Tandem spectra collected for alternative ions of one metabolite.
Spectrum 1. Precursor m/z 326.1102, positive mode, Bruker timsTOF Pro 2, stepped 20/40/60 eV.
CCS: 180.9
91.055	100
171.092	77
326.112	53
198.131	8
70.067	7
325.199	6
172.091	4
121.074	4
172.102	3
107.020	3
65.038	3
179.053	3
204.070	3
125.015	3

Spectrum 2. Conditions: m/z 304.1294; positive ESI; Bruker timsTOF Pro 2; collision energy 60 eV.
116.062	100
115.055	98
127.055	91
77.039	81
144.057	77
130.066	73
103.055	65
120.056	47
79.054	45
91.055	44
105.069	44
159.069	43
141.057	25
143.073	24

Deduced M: 303.1210 from 326.1102 as [M+Na]+, 303.1221 from 304.1294 as [M+H]+.
Q: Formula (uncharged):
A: C15H17N3O4
Q: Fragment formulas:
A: from the [M+Na]+ precursor, 91.055 C7H7+, 70.067 C4H8N+
Q: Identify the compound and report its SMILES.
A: COc1cccc(C2CC(O)CN2C(=O)c2noc(C)n2)c1
